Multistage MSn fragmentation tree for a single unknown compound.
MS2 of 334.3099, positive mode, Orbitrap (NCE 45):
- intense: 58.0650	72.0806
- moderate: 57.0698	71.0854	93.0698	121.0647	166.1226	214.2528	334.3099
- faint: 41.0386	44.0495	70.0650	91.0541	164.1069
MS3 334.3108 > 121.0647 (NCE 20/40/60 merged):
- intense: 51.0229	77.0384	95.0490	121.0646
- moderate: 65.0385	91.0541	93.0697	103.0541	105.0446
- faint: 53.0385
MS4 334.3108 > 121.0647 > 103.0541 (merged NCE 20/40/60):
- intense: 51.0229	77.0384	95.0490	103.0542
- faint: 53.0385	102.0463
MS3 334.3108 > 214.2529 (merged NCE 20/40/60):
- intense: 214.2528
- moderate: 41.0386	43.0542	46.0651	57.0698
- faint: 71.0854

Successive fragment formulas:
C22H40NO+ -(C14H31N)-> C8H9O+ -(H2O)-> C8H7+
C22H40NO+ -(C8H8O)-> C14H32N+
1. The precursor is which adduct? [M]+
2. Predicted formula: C22H40NO+
3. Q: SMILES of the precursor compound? CCCCCCCCCCCC[N+](C)(C)CCOc1ccccc1
4. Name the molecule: Domiphen
